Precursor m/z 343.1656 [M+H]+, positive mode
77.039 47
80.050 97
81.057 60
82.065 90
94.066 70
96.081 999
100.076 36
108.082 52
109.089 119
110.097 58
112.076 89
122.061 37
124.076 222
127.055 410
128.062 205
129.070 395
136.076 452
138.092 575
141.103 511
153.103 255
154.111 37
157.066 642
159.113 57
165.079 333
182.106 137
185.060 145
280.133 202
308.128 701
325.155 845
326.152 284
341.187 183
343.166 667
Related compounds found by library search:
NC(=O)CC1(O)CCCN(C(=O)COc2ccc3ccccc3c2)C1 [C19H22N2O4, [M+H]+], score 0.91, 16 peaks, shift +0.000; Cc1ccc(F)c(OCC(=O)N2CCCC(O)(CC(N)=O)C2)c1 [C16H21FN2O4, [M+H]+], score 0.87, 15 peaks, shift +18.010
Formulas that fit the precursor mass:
C19H22N2O4 (+1.1 ppm), C15H29F2O2PS (-3.1 ppm), C11H27ClN6O2S (-6.3 ppm), C9H21ClF2N10 (-7.0 ppm); 57 CHNOPSFCl formulas within 10 ppm
What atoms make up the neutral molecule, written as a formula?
C19H22N2O4
Q: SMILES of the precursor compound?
NC(=O)CC1(O)CCCN(C(=O)COc2cccc3ccccc23)C1
What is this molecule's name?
2-{3-hydroxy-1-[2-(naphthalen-1-yloxy)acetyl]piperidin-3-yl}acetamide
Which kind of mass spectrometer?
Bruker timsTOF Pro 2
Collision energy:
20/40/60 eV combined
CCS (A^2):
175.3
